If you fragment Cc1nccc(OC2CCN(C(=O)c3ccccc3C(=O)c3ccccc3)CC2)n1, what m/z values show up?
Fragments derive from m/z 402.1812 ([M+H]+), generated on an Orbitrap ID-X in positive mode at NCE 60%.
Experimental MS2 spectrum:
Big peaks: 209.0596 [C14H9O2+]
Mid-size peaks: 111.0552 [C5H7N2O+]	153.0698 [C12H9+]
Small peaks: 152.0621 [C12H8+]
